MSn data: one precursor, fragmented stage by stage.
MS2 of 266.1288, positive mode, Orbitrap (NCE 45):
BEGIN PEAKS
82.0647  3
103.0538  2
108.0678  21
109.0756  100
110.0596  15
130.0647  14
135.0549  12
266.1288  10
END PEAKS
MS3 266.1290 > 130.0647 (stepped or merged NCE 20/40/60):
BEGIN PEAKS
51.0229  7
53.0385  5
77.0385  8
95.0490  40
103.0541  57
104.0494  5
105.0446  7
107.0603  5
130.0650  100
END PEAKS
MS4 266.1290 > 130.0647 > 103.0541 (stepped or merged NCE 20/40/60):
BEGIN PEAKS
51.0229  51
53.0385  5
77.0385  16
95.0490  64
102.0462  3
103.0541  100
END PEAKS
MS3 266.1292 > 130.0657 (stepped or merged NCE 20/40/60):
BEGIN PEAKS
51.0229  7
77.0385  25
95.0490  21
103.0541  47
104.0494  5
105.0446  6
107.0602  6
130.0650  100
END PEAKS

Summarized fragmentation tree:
C16H16N3O+ -(C7H8N2O)-> C9H8N+ -(CHN)-> C8H7+
{"adduct": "[M+H]+", "formula": "C16H15N3O", "smiles": "Cc1ccncc1NC(=O)C(C)c1cccc(C#N)c1"}
